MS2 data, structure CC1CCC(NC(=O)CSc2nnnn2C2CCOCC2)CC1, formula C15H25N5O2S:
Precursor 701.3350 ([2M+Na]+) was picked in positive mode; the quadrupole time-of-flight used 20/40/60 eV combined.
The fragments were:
(362.162 1.00);(334.156 0.16);(208.077 0.02);(134.095 0.06)
CCS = 275.7
